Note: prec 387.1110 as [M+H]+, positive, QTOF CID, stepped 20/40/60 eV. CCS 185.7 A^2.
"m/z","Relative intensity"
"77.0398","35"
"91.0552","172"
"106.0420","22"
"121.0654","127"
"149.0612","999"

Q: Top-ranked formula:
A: C16H17F3N4O2S
Q: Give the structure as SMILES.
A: COc1cc(C(=O)N2CCN(c3nnc(C(F)(F)F)s3)CC2)ccc1C
